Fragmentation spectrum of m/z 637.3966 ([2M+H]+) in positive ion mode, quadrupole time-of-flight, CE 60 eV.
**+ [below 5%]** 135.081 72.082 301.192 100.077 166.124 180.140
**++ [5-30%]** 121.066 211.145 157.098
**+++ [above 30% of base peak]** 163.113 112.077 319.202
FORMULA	C18H26N2O3
SMILES	COc1ccc(C(C)(C)CNC(=O)C2CCCCC(=O)N2)cc1
